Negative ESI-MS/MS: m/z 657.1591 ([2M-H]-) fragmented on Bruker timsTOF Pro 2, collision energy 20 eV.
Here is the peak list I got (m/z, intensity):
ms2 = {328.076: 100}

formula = C16H15N3O3S
fragments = 328.076 C16H14N3O3S-
